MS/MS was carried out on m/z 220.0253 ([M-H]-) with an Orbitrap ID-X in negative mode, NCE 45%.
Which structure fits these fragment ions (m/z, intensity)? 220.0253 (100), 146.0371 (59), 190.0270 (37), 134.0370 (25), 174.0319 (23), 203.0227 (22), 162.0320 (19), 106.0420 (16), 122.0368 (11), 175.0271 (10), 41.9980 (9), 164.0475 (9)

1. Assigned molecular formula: C10H7NO5
2. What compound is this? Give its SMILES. Cc1cc(=O)oc2c([N+](=O)[O-])c(O)ccc12
